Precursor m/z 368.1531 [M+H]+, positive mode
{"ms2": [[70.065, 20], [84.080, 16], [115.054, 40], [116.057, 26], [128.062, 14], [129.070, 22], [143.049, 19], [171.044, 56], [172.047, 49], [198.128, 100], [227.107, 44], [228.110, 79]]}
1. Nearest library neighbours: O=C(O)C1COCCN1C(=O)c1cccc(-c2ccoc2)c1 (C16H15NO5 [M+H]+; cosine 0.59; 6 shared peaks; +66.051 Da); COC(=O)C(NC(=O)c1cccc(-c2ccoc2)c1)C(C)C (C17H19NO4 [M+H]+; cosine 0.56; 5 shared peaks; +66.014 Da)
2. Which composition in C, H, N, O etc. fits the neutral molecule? C21H22ClN3O
3. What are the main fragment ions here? 198.128 C14H16N+; 143.049 C10H7O+; 129.070 C10H9+; 128.062 C10H8+; 115.054 C9H7+; 84.080 C5H10N+; 70.065 C4H8N+
4. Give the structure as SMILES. N#Cc1ccc(OC2c3ccccc3CC2N2CCCC(N)C2)c(Cl)c1
5. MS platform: Orbitrap ID-X, MSn scans merged into one pseudo-MS2
6. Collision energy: NCE 20/30/40/60 merged
